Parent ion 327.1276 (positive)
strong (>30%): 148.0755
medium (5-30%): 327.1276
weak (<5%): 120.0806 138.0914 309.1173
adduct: [M+H]+
neutral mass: 326.1201
candidate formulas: C18H24Cl2O (-0.3 ppm), C17H18N4OS (+0.6 ppm), C13H23FO6S (+1.2 ppm), C15H23N2O2PS (-4.5 ppm), C12H18F4N4S (+4.6 ppm); 25 CHNOPSFCl formulas within 5 ppm
formula: C17H18N4OS
fragments: 309.1173 C17H17N4S+; 148.0755 C9H10NO+
neutral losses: H2O (water) to 309.1173
smiles: Cc1sc(-c2ccn[nH]2)cc1NC(=O)c1cccc(N(C)C)c1
name: 3-(DIMETHYLAMINO)-N-[2-METHYL-5-(1H-PYRAZOL-5-YL)THIOPHEN-3-YL]BENZAMIDE
instrument: Orbitrap ID-X
collision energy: 20% (normalized)
